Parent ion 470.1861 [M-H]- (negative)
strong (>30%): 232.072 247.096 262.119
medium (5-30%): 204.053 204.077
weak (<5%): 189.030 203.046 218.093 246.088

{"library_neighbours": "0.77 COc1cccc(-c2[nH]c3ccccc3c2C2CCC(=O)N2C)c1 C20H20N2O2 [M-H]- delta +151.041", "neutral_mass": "471.1940", "formula": "C23H29N5O4S", "smiles": "CCN(Cc1nc2cc(OC)c(OC)cc2c(=O)[nH]1)C(=O)NCCN1CCc2sccc2C1", "instrument": "Orbitrap ID-X", "collision_energy": "merged NCE 20/30/60"}
